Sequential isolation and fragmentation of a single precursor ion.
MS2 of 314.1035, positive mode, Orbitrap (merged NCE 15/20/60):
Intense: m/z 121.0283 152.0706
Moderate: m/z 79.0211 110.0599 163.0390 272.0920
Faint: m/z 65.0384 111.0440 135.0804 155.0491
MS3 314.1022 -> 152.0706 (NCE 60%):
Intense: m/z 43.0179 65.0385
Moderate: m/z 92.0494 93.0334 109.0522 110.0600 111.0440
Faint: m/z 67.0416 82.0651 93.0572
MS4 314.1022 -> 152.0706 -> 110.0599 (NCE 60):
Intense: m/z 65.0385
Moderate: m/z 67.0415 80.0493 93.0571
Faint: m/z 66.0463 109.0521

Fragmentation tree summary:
C17H16NO5+ -(C9H6O3)-> C8H10NO2+ -(C2H2O)-> C6H8NO+
{"adduct": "[M+H]+", "formula": "C17H15NO5", "smiles": "CC(=O)Nc1ccc(OC(=O)c2ccccc2OC(C)=O)cc1", "name": "Benorilate"}
